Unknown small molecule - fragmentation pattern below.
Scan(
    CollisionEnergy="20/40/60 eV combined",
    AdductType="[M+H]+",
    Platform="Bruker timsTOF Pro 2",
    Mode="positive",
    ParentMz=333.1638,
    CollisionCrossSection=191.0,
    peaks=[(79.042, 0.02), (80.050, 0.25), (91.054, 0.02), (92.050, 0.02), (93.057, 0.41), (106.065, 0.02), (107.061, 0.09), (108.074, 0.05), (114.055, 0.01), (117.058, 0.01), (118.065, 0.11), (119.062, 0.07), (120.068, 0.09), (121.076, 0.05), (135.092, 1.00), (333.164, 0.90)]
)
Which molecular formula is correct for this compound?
C18H24N2O2S
Enter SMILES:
CCN(Cc1ccncc1)S(=O)(=O)c1ccc(C(C)(C)C)cc1
